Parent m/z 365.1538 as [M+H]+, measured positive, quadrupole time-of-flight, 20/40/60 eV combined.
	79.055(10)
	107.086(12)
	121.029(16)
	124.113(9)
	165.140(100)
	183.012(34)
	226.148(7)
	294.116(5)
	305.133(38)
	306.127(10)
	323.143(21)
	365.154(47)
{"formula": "C18H24N2O4S", "fragments": "323.143 C16H23N2O3S+, 305.133 C16H21N2O2S+, 183.012 C8H7O3S+, 165.140 C10H17N2+, 107.086 C8H11+", "smiles": "CC(=O)N1CCCC1C1CCCN1C(=O)c1ccc(S(C)(=O)=O)cc1"}
